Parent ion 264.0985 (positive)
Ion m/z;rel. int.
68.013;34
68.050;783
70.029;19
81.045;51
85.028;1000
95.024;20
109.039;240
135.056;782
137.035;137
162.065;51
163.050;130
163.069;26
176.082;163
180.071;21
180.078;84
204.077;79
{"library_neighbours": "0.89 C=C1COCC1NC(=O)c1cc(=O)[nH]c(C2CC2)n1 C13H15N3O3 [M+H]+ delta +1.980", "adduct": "[M+H]+", "neutral_mass": "263.0906", "formula": "C12H13N3O4", "smiles": "O=C1CC(NC(=O)c2cc(=O)[nH]c(C3CC3)n2)CO1", "instrument": "Bruker timsTOF Pro 2", "collision_energy": "40 eV", "ccs": "159.3"}
